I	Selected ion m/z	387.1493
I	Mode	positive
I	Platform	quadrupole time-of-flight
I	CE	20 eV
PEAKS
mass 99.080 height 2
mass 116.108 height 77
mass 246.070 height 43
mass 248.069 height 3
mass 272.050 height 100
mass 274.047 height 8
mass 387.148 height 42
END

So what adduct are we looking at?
[M+H]+
Chemical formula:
C19H22N4O3S
In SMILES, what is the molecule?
C1OCCC1C(C)NC(=O)Nc1nc(-c2ccc3c(c2)CCC(=O)N3)cs1
